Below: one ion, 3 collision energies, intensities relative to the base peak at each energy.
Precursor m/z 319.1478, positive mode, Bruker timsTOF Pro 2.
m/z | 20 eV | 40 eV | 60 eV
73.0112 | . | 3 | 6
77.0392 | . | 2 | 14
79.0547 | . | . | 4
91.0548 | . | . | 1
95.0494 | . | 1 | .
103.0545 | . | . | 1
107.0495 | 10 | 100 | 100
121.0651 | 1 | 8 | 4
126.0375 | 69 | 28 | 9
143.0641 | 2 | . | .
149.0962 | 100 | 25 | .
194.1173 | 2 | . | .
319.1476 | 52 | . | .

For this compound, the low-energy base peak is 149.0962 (C10H13O+) and the high-energy base peak is 107.0495 (C7H7O+).
adduct: [M+H]+
fragments: 149.0962 C10H13O+, 126.0375 C6H8NS+, 107.0495 C7H7O+, 77.0392 C6H5+
formula: C17H22N2O2S
smiles: Cc1cnc(C(C)NC(=O)C(C)(C)Cc2ccc(O)cc2)s1
